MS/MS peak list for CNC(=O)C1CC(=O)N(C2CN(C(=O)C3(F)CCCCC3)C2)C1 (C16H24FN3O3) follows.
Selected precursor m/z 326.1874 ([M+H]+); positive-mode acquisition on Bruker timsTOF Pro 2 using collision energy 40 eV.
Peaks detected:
Product m/z       Abund
-----------------------
    79.0548           9
    81.0705          44
    82.0292           8
    96.0816          26
    98.0606           8
   109.0654          21
   114.0555          17
   122.0604          10
   124.0761           9
   126.0554         100
   140.0712          23
   152.0713           9
   155.0817          16
   169.0976           9
   181.0976          35
   199.1083          44
Collision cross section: 174.8
